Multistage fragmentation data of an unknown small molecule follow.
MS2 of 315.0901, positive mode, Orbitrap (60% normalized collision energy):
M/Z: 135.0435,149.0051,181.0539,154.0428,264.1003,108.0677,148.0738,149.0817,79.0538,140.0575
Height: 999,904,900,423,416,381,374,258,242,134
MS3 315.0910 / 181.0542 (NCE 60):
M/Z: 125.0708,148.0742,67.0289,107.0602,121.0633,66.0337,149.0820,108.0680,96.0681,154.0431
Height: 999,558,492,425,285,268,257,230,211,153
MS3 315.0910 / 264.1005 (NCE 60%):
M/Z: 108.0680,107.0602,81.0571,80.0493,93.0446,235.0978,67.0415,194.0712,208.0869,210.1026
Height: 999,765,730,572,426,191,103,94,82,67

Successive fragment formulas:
C15H15N4O2S+, minus C8H6O2 gives C7H9N4S+
{"adduct": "[M+H]+", "formula": "C15H14N4O2S", "smiles": "Cc1cc(C)n2nc(SCc3ccccc3C(=O)O)nc2n1"}
